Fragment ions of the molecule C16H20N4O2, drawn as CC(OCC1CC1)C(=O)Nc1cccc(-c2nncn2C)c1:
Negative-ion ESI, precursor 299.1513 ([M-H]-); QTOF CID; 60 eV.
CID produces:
- big peaks, over 30%: 117.0465, 158.0597, 173.0835
- mid-size peaks, 5 to 30%: 131.0494
- small peaks, up to 5%: 90.0358, 102.0330, 103.0429, 129.0440, 142.0410, 171.0571, 171.0674, 183.0690, 199.0639, 211.0626, 227.0913
Ion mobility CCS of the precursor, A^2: 178.8
